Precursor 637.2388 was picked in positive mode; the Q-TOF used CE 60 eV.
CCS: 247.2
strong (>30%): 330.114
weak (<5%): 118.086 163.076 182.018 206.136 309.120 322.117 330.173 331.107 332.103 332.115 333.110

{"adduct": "[2M+Na]+", "neutral_mass": "307.1242", "formula": "C16H21NO3S", "smiles": "CC1CC(C(=O)O)CCN1C(=O)C1CCCc2sccc21"}
